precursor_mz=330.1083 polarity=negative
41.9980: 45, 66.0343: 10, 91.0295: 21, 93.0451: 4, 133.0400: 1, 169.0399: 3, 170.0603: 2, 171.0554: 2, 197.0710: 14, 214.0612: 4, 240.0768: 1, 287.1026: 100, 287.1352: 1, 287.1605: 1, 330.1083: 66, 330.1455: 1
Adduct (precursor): [M-H]-. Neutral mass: 331.1168. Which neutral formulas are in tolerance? C15H20F2NO3P (+2.1 ppm), C16H17N3O5 (-3.8 ppm), C12H13N9O3 (+4.4 ppm); 26 CHNOPSFCl formulas within 5 ppm. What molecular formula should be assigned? C16H17N3O5. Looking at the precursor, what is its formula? C16H16N3O5-. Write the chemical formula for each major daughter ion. 287.1026 C15H15N2O4-; 214.0612 C11H8N3O2-; 93.0451 C5H5N2-; 91.0295 C5H3N2-; 41.9980 CNO-. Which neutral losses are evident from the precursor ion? CHNO (isocyanic acid) to 287.1026. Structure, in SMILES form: c1ccc(C(=O)Nc2ccn(C3CC(O)C(CO)O3)c(=O)n2)cc1. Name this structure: N4-Benzoyl-2'-deoxycytidine. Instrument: Orbitrap ID-X. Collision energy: stepped or merged NCE 20/30/60.
